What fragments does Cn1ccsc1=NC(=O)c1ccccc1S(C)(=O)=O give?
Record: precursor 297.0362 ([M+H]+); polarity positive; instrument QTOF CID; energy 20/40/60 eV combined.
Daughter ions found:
over 30%: 183.0122
5 to 30%: 104.0260	115.0331	297.0375
up to 5%: 81.0339	151.9932
